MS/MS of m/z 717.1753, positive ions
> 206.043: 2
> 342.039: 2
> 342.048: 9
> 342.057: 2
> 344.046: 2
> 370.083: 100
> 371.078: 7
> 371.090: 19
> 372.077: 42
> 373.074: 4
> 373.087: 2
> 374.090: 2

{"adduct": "[2M+Na]+", "formula": "C18H18ClNO4", "smiles": "COC(=O)Cc1occc1C(=O)NC1(c2ccc(Cl)cc2)CCC1", "name": "methyl 2-(3-{[1-(4-chlorophenyl)cyclobutyl]carbamoyl}furan-2-yl)acetate", "instrument": "Bruker timsTOF Pro 2", "collision_energy": "60 eV", "ccs": "248.2"}
